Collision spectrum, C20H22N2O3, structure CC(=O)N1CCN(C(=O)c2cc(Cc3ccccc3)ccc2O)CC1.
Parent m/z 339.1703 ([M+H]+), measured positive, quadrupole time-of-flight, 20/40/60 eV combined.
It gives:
77.038|5[C6H5+] 79.054|4[C6H7+]
87.092|13[C4H11N2+] 91.054|4[C7H7+]
103.054|3 105.034|4[C7H5O+]
105.070|44 129.103|18[C6H13N2O+]
153.071|5[C12H9+] 154.078|4[C12H10+]
155.086|4[C12H11+] 165.070|9[C13H9+]
172.097|3 211.076|100[C14H11O2+]
339.169|4[C20H23N2O3+]
CCS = 181.5
